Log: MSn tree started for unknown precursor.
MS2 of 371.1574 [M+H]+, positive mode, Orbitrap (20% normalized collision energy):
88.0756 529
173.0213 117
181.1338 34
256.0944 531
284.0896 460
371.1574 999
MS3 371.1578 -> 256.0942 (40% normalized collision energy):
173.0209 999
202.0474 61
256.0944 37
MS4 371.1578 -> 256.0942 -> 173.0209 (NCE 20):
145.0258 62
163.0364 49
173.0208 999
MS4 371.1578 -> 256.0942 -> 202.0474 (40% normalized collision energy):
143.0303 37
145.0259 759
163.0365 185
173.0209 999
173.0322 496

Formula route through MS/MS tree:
C18H22F3N2O3+ -(C5H9NO2)-> C13H13F3NO+ -(C5H9N)-> C8H4F3O+
C18H22F3N2O3+ -(C5H9NO2)-> C13H13F3NO+ -(C4H6)-> C9H7F3NO+
formula: C18H21F3N2O3
smiles: O=C(c1cccc(C(F)(F)F)c1)N1CCC(C(=O)N2CCOCC2)CC1
